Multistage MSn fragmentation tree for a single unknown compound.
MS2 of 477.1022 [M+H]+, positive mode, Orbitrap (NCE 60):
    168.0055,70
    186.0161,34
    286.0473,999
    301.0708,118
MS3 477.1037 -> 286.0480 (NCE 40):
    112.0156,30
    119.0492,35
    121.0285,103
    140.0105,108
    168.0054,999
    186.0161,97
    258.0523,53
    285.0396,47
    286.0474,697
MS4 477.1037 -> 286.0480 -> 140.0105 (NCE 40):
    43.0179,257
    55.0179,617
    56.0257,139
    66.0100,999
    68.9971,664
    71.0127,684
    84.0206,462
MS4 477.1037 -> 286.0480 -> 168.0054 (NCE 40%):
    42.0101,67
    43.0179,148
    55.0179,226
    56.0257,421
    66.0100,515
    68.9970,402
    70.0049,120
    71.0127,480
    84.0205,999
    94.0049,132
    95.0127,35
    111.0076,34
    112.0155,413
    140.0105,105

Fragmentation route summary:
C22H21O12+ -(C7H11O6)-> C15H10O6+ -(C9H6O2)-> C6H4O4+
{"formula": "C22H20O12", "name": "6-O-Methylscutellarin", "smiles": "COc1c(OC2OC(C(=O)O)C(O)C(O)C2O)cc2oc(-c3ccc(O)cc3)cc(=O)c2c1O"}
